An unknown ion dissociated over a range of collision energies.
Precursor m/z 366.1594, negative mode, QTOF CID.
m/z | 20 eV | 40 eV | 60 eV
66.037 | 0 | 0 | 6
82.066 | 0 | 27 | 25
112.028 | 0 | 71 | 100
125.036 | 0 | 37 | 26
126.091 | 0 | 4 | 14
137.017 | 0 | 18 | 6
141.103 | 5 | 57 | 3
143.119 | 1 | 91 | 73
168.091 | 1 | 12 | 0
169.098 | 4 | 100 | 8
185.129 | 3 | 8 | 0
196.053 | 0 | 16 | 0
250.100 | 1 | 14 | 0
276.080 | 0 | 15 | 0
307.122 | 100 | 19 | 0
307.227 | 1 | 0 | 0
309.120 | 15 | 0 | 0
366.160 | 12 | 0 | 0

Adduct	[M-H]-
Fragments	307.122 C16H20ClN2O2-, 276.080 C15H15ClNO2-, 250.100 C14H17ClNO-, 196.053 C10H11ClNO-, 169.098 C8H13N2O2-, 143.119 C7H15N2O-, 141.103 C7H13N2O-, 137.017 C8H6Cl-
Formula	C18H26ClN3O3
Smiles	CNC(=O)C(CC(C)C)NC(=O)CC(NC(C)=O)c1ccc(Cl)cc1
Name	(2S)-2-[3-(4-chlorophenyl)-3-acetamidopropanamido]-N,4-dimethylpentanamide
